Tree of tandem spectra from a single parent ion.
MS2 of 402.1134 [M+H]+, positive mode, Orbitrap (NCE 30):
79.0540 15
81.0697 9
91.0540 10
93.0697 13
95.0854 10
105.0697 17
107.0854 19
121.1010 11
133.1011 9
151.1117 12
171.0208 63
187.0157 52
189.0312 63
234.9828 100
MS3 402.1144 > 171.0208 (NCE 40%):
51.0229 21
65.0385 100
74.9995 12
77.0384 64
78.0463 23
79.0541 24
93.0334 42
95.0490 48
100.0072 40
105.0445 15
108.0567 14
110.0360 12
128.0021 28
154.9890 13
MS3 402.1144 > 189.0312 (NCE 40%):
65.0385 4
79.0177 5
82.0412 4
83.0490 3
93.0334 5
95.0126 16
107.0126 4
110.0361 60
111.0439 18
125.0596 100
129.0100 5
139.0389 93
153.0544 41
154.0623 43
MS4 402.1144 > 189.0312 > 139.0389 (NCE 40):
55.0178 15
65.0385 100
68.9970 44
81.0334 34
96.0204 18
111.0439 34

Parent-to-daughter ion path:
C18H25ClNO5S+ -(C10H17NO3S)-> C8H8ClO2+
{"formula": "C18H24ClNO5S", "smiles": "COc1cc(Cl)c(S(=O)(=O)N2CC3(CCOCC3)C2C2CC2)cc1OC"}
